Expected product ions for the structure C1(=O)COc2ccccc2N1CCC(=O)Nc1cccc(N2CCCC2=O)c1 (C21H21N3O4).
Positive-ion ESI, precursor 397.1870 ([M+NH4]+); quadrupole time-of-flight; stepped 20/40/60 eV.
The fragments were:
77.0385 3 C6H5+
106.0653 6 C7H8N+
107.0497 5 C7H7O+
134.0607 57 C8H8NO+
150.0547 4 C8H8NO2+
162.0557 66 C9H8NO2+
177.1031 10 C10H13N2O+
204.0664 100 C11H10NO3+
231.1135 2 C13H15N2O2+
268.0284 3
380.1595 17 C21H22N3O4+
CCS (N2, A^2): 190.9
